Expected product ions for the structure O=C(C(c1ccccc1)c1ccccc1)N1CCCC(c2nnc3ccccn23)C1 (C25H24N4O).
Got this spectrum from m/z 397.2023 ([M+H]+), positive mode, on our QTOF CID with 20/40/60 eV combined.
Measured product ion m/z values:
large, above 30% of base peak: m/z 167.0864,174.1034,203.1302,397.2042
medium, 5-30%: m/z 146.0721,152.0628,165.0707,166.0780,379.1930
small, below 5%: m/z 133.0640,134.0719,172.0881
Collision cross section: 189.3
